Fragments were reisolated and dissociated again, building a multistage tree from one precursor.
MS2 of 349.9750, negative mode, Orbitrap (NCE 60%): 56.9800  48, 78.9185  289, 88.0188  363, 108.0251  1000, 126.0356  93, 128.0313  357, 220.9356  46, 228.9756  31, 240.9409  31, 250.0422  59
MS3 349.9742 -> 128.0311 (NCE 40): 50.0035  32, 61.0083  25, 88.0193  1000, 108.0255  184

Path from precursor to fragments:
C14H7BrF2N3O- -(C8H3BrN2O)-> C6H4F2N-
{"adduct": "[M-H]-", "formula": "C14H8BrF2N3O", "smiles": "C(=O)(c1c(F)ccc(N)c1F)c1c[nH]c2ncc(Br)cc12"}
